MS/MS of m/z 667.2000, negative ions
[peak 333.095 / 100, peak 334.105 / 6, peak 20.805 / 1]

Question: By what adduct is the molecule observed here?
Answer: [2M-H]-
Question: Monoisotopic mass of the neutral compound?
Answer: 334.1041
Question: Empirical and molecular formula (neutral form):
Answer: C16H13F3N4O
Question: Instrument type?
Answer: Bruker timsTOF Pro 2
Question: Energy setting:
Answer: 20 eV
Question: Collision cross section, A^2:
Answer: 248.0
